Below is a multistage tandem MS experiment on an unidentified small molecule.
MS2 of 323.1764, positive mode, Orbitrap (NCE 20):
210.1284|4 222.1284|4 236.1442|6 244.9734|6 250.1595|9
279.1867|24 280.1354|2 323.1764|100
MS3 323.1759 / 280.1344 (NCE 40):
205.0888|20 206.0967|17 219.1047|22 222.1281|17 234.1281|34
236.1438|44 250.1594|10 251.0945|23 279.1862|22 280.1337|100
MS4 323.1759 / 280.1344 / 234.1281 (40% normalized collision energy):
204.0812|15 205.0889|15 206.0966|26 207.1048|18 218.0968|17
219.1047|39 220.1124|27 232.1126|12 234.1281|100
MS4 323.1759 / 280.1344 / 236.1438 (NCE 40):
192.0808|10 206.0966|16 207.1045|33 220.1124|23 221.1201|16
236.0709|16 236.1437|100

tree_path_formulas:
C20H23N2O2+, minus C2H5N gives C18H18NO2+, minus CH2O2 gives C17H16N+
C20H23N2O2+, minus C2H5N gives C18H18NO2+, minus CO2 gives C17H18N+
- What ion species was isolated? [M+H]+
- Based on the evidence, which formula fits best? C20H22N2O2
- Identify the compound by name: Apovincaminic acid
- In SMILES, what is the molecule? CCC12C=C(C(=O)O)n3c4c(c5ccccc53)CCN(CCC1)C42
